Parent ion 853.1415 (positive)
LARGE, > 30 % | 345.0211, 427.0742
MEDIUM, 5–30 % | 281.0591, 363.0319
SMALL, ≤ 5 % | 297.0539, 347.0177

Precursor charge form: [2M+H]+
Elemental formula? C16H18N4O6S2
Groups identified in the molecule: methoxy; benzene ring; pyrazole
Molecular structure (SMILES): COc1cc(OC)c(S(=O)(=O)n2ccc(C)n2)cc1S(=O)(=O)n1ccc(C)n1
Which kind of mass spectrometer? Bruker timsTOF Pro 2
CE: 40 eV
CCS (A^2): 259.8
